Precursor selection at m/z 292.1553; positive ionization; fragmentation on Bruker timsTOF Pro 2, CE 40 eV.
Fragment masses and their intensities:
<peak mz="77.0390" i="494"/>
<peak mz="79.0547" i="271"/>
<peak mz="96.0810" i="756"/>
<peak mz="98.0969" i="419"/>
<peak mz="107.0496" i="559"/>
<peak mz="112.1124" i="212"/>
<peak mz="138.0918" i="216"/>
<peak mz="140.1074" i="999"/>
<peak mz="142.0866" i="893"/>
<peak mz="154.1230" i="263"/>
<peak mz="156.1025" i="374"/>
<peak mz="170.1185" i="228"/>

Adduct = [M+H]+
Formula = C16H21NO4
Smiles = O=C(O)CC1CCCN(C(=O)COc2ccccc2)CC1
